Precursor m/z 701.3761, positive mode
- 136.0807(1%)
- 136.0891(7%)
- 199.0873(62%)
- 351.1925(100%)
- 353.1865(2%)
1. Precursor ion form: [2M+H]+
2. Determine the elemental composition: C19H22N6O
3. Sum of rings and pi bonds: 12
4. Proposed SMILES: Cc1ccc(C(=O)NC2CCCn3nc(C)nc32)cc1-c1cnn(C)c1
5. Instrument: Bruker timsTOF Pro 2
6. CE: 20/40/60 eV combined
7. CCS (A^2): 254.0
